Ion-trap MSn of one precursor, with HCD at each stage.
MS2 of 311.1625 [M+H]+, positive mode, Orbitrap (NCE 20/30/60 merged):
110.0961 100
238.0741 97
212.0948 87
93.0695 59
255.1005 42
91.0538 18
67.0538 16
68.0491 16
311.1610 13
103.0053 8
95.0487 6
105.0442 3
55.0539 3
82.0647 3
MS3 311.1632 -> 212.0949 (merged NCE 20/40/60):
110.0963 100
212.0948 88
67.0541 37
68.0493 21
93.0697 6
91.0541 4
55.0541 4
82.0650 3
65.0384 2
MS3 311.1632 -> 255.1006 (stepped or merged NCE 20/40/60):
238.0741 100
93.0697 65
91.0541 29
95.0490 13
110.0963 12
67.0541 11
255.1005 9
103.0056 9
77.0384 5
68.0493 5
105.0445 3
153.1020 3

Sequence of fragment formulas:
C15H24ClN4O+ -(C5H9NO)-> C10H15ClN3+
C15H24ClN4O+ -(C4H8)-> C11H16ClN4O+
formula: C15H23ClN4O
smiles: c1nn(C2CC3CCC(C2)N3C(=O)NC(C)(C)C)cc1Cl
